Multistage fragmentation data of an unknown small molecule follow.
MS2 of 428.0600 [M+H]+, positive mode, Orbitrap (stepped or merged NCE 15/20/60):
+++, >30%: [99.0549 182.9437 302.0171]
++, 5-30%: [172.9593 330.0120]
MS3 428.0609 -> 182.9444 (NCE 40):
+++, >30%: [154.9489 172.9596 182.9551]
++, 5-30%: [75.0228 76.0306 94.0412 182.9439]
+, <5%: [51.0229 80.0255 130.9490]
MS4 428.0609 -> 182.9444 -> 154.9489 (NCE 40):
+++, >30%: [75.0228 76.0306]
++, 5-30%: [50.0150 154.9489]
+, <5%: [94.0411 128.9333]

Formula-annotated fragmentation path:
C20H19BrN3O3+ -(C13H15N3O2)-> C7H4BrO+ -(CO)-> C6H4Br+
formula	C20H18BrN3O3
smiles	Cc1cc(NC(=O)C(Cc2ccccc2)NC(=O)c2cccc(Br)c2)no1
